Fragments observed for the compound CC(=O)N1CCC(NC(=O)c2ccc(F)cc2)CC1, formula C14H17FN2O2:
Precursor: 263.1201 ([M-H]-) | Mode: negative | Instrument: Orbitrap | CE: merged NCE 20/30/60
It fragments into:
(41.998,11) (58.029,2) (70.029,2) (95.030,24)
(111.056,3) (125.072,4) (221.109,100) (263.120,70)
